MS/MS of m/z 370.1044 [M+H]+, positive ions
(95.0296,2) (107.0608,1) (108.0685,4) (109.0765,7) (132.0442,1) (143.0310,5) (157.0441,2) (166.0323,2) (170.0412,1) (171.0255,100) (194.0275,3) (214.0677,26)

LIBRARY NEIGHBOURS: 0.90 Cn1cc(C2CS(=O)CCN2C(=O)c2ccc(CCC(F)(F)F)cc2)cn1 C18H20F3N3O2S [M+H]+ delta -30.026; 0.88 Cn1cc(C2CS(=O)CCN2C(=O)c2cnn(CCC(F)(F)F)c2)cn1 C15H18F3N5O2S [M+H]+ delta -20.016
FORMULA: C16H17F2N3O3S
FRAGMENTS: 214.0677 C10H10F2NO2+, 171.0255 C8H5F2O2+, 143.0310 C7H5F2O+, 109.0765 C6H9N2+, 108.0685 C6H8N2+
SMILES: Cn1cc(C2CS(=O)CCN2C(=O)c2cccc(OC(F)F)c2)cn1
INSTRUMENT: Bruker timsTOF Pro 2
COLLISION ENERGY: 40 eV
